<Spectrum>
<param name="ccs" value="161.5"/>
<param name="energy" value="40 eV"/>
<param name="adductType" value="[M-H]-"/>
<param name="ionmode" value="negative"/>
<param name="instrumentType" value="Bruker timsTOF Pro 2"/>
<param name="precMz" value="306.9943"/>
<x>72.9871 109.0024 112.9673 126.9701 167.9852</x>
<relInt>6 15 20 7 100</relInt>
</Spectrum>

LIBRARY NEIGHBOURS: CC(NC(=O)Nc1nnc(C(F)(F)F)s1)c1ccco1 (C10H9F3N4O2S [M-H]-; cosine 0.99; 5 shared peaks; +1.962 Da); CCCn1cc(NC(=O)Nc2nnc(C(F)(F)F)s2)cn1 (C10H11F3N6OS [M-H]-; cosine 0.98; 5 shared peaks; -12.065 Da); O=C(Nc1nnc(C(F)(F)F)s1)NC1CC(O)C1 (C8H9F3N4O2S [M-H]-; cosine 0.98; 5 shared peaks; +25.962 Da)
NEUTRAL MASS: 308.0013
FORMULA: C9H7F3N4OS2
FRAGMENTS: 167.9852 C3HF3N3S-
SMILES: O=C(NCc1cccs1)Nc1nnc(C(F)(F)F)s1
NAME: 1-[(thiophen-2-yl)methyl]-3-[5-(trifluoromethyl)-1,3,4-thiadiazol-2-yl]urea
